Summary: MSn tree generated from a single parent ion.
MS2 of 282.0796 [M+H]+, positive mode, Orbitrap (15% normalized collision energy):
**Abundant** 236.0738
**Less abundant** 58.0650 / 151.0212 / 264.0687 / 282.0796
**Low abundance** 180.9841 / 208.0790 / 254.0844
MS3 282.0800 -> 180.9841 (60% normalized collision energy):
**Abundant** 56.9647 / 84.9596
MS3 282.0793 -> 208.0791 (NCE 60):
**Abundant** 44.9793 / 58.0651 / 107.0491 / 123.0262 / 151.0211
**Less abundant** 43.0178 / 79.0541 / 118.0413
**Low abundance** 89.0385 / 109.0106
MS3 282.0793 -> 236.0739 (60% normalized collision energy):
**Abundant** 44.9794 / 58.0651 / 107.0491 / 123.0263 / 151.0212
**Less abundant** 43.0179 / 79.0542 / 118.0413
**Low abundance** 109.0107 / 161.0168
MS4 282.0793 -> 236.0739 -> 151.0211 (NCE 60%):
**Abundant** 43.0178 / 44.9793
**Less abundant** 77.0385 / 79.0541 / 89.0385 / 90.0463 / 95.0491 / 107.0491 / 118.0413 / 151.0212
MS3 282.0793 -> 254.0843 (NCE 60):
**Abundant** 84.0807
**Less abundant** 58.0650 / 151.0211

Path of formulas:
C13H16NO4S+ -(C2H2O3)-> C11H14NOS+
C13H16NO4S+ -(CH2O2)-> C12H14NO2S+ -(C4H7NO)-> C8H7OS+
C13H16NO4S+ -(CO)-> C12H16NO3S+
{"formula": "C13H15NO4S", "smiles": "CC(C)(NC(=O)C1CSc2ccccc2O1)C(=O)O"}
